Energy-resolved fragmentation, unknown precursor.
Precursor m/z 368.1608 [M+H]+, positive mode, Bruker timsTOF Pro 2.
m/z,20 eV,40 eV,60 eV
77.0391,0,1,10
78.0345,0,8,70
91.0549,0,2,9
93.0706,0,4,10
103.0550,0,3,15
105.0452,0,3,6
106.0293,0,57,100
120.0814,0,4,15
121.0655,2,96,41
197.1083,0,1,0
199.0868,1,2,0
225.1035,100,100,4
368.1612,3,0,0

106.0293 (C6H4NO+) becomes the base peak at high energy, while 225.1035 (C14H13N2O+) holds that role at low energy.
Fragments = 225.1035 C14H13N2O+; 120.0814 C8H10N+; 106.0293 C6H4NO+; 103.0550 C8H7+; 78.0345 C5H4N+
Formula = C20H21N3O4
Smiles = CC(NC(=O)C1(C(=O)O)CCC1)c1ccc(NC(=O)c2ccncc2)cc1
